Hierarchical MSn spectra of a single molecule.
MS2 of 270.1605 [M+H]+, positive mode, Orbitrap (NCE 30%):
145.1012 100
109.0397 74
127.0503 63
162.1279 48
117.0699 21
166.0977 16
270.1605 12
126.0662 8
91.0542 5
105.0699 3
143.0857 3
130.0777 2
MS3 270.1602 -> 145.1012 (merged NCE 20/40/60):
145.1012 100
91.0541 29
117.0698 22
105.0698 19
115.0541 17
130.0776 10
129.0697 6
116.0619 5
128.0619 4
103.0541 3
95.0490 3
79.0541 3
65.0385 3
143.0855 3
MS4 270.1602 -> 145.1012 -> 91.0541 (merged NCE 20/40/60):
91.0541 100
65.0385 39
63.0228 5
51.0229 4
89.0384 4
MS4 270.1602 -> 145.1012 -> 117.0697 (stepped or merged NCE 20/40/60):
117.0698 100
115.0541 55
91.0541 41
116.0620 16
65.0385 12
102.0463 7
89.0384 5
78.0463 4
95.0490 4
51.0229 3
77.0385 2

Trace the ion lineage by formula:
C16H20N3O+ -(C5H7N3O)-> C11H13+ -(C4H6)-> C7H7+
C16H20N3O+ -(C5H7N3O)-> C11H13+ -(C2H4)-> C9H9+
FORMULA: C16H19N3O
SMILES: CCC1Cc2ccccc2CN1C(=O)c1cc(C)[nH]n1
